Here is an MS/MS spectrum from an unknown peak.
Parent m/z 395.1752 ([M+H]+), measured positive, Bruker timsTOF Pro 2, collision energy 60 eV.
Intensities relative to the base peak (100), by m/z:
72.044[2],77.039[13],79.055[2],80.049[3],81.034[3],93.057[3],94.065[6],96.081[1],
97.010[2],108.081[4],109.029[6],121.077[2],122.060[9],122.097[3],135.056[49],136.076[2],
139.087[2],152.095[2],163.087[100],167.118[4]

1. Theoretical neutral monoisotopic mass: 394.1675
2. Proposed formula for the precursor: C18H27N4O4S+
3. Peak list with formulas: 163.087 C9H11N2O+; 135.056 C7H7N2O+; 122.060 C7H8NO+; 108.081 C7H10N+; 94.065 C6H8N+
4. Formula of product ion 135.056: C7H7N2O+
5. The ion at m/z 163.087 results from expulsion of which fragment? C9H16N2O3S
6. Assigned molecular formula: C18H26N4O4S
7. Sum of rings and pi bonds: 8
8. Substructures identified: amide; pyrazole
9. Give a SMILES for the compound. C1CC1c1cc(C(=O)N2CC3(C2)C(C(=O)N(C)C)CCS3(=O)=O)nn1CC
